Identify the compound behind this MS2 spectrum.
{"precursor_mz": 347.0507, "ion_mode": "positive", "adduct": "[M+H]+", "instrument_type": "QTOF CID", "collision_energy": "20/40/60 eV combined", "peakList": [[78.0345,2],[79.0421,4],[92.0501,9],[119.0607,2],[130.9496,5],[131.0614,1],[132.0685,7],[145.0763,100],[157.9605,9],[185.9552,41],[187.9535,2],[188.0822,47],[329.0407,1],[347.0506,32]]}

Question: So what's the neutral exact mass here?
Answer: 346.0429
Question: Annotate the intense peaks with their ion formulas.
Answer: 188.0822 C10H10N3O+, 185.9552 C6H5BrNO+, 157.9605 C5H5BrN+, 145.0763 C9H9N2+, 132.0685 C8H8N2+, 92.0501 C6H6N+, 79.0421 C5H5N+
Question: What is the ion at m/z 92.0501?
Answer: C6H6N+
Question: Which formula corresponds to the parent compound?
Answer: C15H15BrN4O
Question: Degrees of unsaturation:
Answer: 10
Question: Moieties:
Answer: amide, benzene ring, imidazole, aryl bromide
Question: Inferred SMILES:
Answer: Cn1cc(Br)cc1C(=O)NCCc1nc2ccccc2[nH]1
Question: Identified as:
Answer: N-[2-(1H-1,3-benzodiazol-2-yl)ethyl]-4-bromo-1-methyl-1H-pyrrole-2-carboxamide
